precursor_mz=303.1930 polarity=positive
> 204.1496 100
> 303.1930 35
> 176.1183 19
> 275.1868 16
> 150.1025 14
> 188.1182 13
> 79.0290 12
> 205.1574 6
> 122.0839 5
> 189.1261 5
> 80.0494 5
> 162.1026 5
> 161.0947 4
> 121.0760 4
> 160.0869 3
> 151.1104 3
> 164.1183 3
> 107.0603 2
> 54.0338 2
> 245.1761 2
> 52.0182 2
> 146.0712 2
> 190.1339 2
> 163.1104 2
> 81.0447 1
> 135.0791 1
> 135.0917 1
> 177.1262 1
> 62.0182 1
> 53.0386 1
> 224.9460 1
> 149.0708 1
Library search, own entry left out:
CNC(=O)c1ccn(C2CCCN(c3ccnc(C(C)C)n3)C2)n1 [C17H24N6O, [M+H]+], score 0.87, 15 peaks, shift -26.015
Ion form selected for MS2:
[M+H]+
Monoisotopic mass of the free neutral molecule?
302.1855
Which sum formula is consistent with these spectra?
C15H22N6O
Fragment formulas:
204.1496 C12H18N3+; 188.1182 C11H14N3+; 176.1183 C10H14N3+; 150.1025 C8H12N3+; 79.0290 C4H3N2+
Count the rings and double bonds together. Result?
8
Please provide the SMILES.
c1(N2CCCC(n3cc(CO)nn3)C2)ccnc(C(C)C)n1
Putative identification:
(1-{1-[2-(propan-2-yl)pyrimidin-4-yl]piperidin-3-yl}-1H-1,2,3-triazol-4-yl)methanol
MS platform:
Orbitrap ID-X, MSn scans merged into one pseudo-MS2
CE:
merged NCE 20/30/40/60
